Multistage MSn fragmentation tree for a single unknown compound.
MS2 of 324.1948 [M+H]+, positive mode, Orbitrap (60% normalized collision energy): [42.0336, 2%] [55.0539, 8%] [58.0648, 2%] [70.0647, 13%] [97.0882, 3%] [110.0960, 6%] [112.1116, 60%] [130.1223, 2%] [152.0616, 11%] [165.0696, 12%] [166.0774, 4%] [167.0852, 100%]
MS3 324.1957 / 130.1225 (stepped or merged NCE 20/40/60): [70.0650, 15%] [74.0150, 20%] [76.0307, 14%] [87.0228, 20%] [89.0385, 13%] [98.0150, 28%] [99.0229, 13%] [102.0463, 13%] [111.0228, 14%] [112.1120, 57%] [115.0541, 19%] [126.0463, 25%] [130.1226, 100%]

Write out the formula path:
C21H26NO2+, minus C14H10O gives C7H16NO+
Q: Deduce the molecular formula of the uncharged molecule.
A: C21H25NO2
Q: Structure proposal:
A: c1ccccc1C(C(=O)OC(C)CN1CCCC1)c1ccccc1
